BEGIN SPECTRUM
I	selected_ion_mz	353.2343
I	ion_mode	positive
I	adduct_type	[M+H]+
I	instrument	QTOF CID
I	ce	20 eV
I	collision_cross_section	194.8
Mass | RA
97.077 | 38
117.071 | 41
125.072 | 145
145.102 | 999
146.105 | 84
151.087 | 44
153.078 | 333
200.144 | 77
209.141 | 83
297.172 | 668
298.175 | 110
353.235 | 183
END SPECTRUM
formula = C21H28N4O
name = 1-tert-butyl-N-cyclopropyl-N-[3-(2-methylphenyl)cyclobutyl]-1H-1,2,3-triazole-4-carboxamide
smiles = Cc1ccccc1C1CC(N(C(=O)c2cn(C(C)(C)C)nn2)C2CC2)C1
